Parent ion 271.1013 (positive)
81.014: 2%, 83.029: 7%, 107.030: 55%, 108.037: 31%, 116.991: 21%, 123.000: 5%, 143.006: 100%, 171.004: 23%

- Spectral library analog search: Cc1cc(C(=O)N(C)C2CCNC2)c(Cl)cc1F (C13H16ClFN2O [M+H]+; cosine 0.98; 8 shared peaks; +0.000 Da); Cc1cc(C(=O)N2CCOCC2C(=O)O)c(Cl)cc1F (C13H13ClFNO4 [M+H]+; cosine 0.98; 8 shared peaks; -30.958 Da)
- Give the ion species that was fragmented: [M+H]+
- What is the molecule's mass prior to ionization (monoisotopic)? 270.0935
- Formulas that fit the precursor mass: C13H16ClFN2O (+1.9 ppm), C11H21ClFO2P (-4.3 ppm), C10H22O4S2 (-7.1 ppm), C10H14N4O5 (-8.9 ppm), C9H20FN2O2PS (-10.0 ppm); 27 CHNOPSFCl formulas within 10 ppm
- Write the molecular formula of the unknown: C13H16ClFN2O
- Which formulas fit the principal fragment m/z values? 143.006 C7H5ClF+; 108.037 C7H5F+; 107.030 C7H4F+
- How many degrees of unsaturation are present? 6
- Structure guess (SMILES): N1(C(=O)c2cc(C)c(F)cc2Cl)CCC(CN)C1
- Instrument: Bruker timsTOF Pro 2
- Which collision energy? 60 eV
- Collision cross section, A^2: 160.7
